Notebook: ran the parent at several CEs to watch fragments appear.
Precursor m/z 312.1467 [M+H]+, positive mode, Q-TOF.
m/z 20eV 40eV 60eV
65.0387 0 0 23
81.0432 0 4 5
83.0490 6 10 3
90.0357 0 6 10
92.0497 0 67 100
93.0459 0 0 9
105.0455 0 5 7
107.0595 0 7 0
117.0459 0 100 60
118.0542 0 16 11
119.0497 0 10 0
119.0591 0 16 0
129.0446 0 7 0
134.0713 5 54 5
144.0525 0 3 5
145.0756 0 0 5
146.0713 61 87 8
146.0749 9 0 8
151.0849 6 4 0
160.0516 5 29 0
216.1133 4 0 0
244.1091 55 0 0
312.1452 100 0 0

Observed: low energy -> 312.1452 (C16H18N5O2+) base peak; high energy -> 92.0497 (C6H6N+) base peak.
FRAGMENTS	244.1091 C13H14N3O2+, 160.0516 C8H6N3O+, 146.0713 C8H8N3+, 134.0713 C7H8N3+, 119.0591 C7H7N2+, 118.0542 C7H6N2+, 117.0459 C7H5N2+, 92.0497 C6H6N+
FORMULA	C16H17N5O2
NAME	3-{5-[(2S,3S)-3-[(1H-imidazol-1-yl)methyl]oxolan-2-yl]-1,2,4-oxadiazol-3-yl}-2-methylpyridine
SMILES	Cc1ncccc1-c1noc(C2OCCC2Cn2ccnc2)n1
